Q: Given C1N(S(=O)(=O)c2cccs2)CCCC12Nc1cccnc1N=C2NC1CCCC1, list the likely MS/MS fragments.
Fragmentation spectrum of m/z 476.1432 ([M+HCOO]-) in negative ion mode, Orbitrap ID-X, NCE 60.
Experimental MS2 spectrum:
44.998:218 | 82.995:1000 [C4H3S-] | 146.957:413 | 161.968:154 | 175.984:21
